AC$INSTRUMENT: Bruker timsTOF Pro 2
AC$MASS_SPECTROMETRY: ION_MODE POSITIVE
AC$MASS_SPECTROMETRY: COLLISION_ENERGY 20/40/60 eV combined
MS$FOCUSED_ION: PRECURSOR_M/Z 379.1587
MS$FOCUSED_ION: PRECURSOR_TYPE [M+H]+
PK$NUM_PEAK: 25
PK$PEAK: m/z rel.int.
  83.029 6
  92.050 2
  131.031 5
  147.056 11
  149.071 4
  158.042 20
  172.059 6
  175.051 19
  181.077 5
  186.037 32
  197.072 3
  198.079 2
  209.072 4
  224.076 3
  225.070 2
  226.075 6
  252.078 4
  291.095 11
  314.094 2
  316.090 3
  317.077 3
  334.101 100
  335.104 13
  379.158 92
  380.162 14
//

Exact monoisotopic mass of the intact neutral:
378.1503
PRECURSOR_FORMULA:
C18H21F2N4O3+
Annotate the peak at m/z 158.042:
C7H6F2NO+
Give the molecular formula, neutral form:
C18H20F2N4O3
Count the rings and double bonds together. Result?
10
What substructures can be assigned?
amide, tertiary amine, benzene ring, pyridine
SMILES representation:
CN(C)Cc1ccc(C(N)=O)cc1NC(=O)c1ccnc(OCC(F)F)c1
What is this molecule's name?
N-{5-carbamoyl-2-[(dimethylamino)methyl]phenyl}-2-(2,2-difluoroethoxy)pyridine-4-carboxamide
